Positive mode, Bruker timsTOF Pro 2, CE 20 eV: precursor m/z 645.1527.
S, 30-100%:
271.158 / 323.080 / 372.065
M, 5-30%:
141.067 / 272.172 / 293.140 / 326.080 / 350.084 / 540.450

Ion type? [2M+H]+
Based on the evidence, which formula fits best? C15H15ClN2O4
What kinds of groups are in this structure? carboxylic acid, amide, benzene ring, aryl chloride
Structure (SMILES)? Cc1noc(Cl)c1CCC(=O)NC(C(=O)O)c1ccccc1
Library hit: (2S)-2-[3-(5-chloro-3-methyl-1,2-oxazol-4-yl)propanamido]-2-phenylacetic acid
